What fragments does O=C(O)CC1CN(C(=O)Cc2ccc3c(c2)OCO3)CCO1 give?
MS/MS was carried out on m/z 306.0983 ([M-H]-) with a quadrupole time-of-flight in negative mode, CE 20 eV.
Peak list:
135.045 19 <C8H7O2->
144.067 100 <C6H10NO3->
161.025 6 <C9H5O3->
179.035 16
306.099 26 <C15H16NO6->
CCS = 172.3
